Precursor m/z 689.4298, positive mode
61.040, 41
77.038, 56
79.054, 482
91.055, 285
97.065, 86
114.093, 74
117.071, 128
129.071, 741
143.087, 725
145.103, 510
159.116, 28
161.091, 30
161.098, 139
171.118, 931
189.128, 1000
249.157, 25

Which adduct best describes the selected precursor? [2M+H]+
Enter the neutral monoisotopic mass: 344.2100
Best-fit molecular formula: C20H28N2O3
Equivalents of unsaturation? 8
Structure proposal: O=C(NC1C=CC(CO)C1)NC(CC1CCOCC1)c1ccccc1
Instrument: Bruker timsTOF Pro 2
Collision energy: 60 eV
Collision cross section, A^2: 272.8
